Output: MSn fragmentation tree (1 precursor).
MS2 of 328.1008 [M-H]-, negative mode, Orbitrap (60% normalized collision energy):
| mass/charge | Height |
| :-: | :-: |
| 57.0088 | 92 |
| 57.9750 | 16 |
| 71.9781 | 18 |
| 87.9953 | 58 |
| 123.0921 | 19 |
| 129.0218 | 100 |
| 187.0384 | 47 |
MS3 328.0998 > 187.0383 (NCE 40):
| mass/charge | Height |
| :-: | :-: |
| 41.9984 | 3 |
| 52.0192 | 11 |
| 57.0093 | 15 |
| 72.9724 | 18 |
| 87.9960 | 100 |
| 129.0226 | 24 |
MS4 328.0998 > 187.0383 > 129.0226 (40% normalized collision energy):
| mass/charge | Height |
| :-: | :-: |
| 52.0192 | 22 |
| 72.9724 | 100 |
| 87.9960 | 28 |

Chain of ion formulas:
C13H19ClN5OS- -(C7H11NS)-> C6H8ClN4O- -(CH2N2O)-> C5H6ClN2-
Formula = C13H20ClN5OS
Smiles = Cc1nn(C)c(C(=O)NNC(=S)NC2CCCCC2)c1Cl
